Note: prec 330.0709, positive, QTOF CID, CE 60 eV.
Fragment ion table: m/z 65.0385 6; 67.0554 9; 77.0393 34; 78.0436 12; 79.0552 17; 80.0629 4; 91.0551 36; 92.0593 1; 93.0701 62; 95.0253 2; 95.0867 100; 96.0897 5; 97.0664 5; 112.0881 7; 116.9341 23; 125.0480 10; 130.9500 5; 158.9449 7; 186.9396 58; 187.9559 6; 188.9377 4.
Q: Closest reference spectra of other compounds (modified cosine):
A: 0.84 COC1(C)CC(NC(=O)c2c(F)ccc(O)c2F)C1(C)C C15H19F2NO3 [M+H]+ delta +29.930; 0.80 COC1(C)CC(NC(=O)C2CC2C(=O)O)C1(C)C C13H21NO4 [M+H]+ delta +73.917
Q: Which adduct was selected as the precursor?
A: [M+H]+
Q: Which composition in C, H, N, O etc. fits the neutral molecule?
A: C14H20BrNO3
Q: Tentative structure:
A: C1C(NC(=O)c2cc(Br)oc2C)C(C)(C)C1(C)OC
